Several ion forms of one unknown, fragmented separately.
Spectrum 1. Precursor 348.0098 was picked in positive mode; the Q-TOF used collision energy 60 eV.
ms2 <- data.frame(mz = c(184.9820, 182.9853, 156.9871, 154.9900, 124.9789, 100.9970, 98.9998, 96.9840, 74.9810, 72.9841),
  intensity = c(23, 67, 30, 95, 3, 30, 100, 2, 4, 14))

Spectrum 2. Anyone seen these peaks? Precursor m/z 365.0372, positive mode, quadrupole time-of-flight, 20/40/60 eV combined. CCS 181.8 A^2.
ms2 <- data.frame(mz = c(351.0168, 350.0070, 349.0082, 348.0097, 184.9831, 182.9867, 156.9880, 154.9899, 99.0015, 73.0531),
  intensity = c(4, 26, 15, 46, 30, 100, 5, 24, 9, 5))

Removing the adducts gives 364.0291 from 348.0098 as [M+H-NH3]+, 364.0299 from 365.0372 as [M+H]+.
Question: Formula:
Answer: C16H13ClN2O4S
Question: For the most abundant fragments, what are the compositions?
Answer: from the [M+H]+ precursor, 349.0082 C15H10ClN2O4S+; 348.0097 C16H11ClNO4S+; 154.9899 C7H4ClO2+
Question: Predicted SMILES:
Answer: O=C(Nc1sc2c(c1C(N)=O)CCC2)c1cc(Cl)c2c(c1)OCO2
